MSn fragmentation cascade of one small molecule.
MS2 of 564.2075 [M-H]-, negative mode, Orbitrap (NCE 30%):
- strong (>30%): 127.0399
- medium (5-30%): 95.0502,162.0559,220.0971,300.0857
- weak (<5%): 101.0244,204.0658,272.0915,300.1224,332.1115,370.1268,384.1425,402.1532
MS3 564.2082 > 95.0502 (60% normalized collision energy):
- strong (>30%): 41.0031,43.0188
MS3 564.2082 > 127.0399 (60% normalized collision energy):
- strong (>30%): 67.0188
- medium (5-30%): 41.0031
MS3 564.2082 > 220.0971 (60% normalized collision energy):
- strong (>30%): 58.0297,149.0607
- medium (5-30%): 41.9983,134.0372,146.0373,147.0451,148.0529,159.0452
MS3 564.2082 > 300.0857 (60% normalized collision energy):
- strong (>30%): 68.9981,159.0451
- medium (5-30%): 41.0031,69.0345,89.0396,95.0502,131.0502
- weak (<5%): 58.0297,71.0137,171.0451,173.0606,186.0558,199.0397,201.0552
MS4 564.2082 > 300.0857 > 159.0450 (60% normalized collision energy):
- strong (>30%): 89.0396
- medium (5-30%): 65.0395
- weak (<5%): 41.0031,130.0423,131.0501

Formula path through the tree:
C27H34NO12- -(C21H27NO11)-> C6H7O-
C27H34NO12- -(C21H27NO9)-> C6H7O3-
C27H34NO12- -(C15H20O9)-> C12H14NO3-
C27H34NO12- -(C14H18NO4)-> C13H16O8- -(C3H9O6)-> C10H7O2-
Formula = C27H35NO12
Np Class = Alkaloids > Tyrosine alkaloids > Terpenoid tetrahydroisoquinoline alkaloids
Smiles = OCC1OC(OC2OC=C(C(=O)OC)C(CC3c4cc(O)c(O)cc4CCN3C(C)=O)C2C=C)C(O)C(O)C1O
Name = Ipecoside
Main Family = Rubiaceae
